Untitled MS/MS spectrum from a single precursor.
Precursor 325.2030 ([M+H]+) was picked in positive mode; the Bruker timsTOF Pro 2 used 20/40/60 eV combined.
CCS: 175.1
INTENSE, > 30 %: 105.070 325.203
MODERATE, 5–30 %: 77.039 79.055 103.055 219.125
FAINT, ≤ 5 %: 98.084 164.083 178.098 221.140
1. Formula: C19H24N4O
2. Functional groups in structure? amide; tertiary amine; benzene ring
3. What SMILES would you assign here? Cc1cnc(C(=O)N2CCCN(Cc3ccccc3C)CC2)cn1
